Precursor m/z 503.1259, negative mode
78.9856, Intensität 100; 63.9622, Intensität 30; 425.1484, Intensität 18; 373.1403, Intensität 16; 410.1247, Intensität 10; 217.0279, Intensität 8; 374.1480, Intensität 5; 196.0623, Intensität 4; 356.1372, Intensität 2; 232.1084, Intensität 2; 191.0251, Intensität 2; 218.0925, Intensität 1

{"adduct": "[M-H]-", "neutral_mass": "504.1347", "candidate_formulas": "C22H25ClN6O4S (-2.9 ppm), C14H27Cl2FN10O3S (-3.5 ppm), C21H26ClFN2O9 (+4.1 ppm); 255 CHNOPSFCl formulas within 5 ppm", "formula": "C22H25ClN6O4S", "fragments": "425.1484 C21H22ClN6O2-; 78.9856 CH3O2S-; 63.9622 O2S-", "groups": "methoxy; aniline nitrogen; sulfonamide; benzene ring; morpholine; pyrimidine; aryl chloride", "smiles": "COc1cc(N2CCOCC2)ccc1Nc1ncc(Cl)c(Nc2ccccc2NS(C)(=O)=O)n1", "instrument": "Orbitrap ID-X", "collision_energy": "NCE 45"}
